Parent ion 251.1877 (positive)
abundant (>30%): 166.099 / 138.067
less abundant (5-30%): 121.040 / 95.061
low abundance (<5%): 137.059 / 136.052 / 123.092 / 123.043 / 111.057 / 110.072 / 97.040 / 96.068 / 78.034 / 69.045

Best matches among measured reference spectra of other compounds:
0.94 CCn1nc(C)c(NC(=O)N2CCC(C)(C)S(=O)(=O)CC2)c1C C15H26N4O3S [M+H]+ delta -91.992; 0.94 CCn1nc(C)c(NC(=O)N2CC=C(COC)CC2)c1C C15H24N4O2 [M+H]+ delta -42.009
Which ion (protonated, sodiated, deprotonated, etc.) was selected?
[M+H]+
Which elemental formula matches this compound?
C13H22N4O
Structure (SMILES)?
CCN(C(=O)Nc1c(C)nn(CC)c1C)C1CC1
Instrument:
Bruker timsTOF Pro 2
CE:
40 eV
Collision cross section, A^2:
162.2
